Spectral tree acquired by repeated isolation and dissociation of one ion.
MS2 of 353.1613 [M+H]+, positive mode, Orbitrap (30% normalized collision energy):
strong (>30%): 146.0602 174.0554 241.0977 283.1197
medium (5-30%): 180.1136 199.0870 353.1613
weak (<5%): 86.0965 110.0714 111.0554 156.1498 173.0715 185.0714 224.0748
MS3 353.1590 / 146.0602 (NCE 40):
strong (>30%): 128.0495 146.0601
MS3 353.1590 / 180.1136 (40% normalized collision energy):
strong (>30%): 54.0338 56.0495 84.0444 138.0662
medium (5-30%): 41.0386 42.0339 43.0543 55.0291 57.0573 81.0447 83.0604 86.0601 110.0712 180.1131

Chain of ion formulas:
C19H21N4O3+, minus C10H7NO2 gives C9H14N3O+
{"formula": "C19H20N4O3", "smiles": "CC(C)c1nc(C2CN(C(=O)c3ccc4ccccc4n3)CCO2)no1"}
